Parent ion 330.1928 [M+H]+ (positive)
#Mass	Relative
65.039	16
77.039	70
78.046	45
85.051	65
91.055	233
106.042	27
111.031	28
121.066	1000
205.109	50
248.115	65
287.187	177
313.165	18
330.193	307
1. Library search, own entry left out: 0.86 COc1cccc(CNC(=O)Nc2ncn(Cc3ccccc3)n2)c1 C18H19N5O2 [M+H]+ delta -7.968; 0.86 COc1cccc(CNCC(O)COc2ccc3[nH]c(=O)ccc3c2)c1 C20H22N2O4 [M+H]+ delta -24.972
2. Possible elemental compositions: C17H23N5O2 (+1.1 ppm), C11H29Cl2N7 (-1.9 ppm), C9H27N7O4S (+3.0 ppm), C12H29FN3O4P (-7.4 ppm); 27 CHNOPSFCl formulas within 10 ppm
3. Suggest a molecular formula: C17H23N5O2
4. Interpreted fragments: 248.115 C11H14N5O2+; 205.109 C10H13N4O+; 121.066 C8H9O+; 91.055 C7H7+; 85.051 C2H5N4+; 78.046 C6H6+; 77.039 C6H5+
5. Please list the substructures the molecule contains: methoxy, urea, benzene ring
6. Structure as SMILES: C1(n2cnc(NC(=O)NCc3cccc(OC)c3)n2)CCCCC1
7. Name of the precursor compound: 3-(1-cyclohexyl-1H-1,2,4-triazol-3-yl)-1-[(3-methoxyphenyl)methyl]urea
8. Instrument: Bruker timsTOF Pro 2
9. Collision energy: stepped 20/40/60 eV
10. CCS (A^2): 186.7
